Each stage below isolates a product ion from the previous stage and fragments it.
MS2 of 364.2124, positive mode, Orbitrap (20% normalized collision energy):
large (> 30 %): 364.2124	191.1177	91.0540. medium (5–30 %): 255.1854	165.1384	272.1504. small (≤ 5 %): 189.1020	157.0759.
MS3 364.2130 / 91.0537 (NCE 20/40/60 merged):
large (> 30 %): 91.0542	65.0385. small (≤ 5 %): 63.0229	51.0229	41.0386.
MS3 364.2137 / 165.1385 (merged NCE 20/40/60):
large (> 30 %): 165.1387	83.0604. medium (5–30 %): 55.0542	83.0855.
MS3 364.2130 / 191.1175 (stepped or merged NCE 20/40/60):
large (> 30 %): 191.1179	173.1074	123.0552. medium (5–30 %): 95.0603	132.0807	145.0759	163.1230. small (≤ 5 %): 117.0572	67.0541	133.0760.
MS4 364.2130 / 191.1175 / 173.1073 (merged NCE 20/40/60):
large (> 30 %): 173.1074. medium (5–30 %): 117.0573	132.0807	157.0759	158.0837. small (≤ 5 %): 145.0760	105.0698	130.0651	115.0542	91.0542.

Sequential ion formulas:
C21H26N5O+, minus C14H19N5O gives C7H7+
C21H26N5O+, minus C11H9N3O gives C10H17N2+
C21H26N5O+, minus C10H11N3 gives C11H15N2O+, minus H2O gives C11H13N2+
- Ion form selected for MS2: [M+H]+
- What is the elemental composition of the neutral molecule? C21H25N5O
- Deduced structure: Cn1cc(C(=O)Nc2cnn(Cc3ccccc3)c2)c(C2CCCCC2)n1
- Known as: N-(1-benzyl-1H-pyrazol-4-yl)-3-cyclohexyl-1-methyl-1H-pyrazole-4-carboxamide
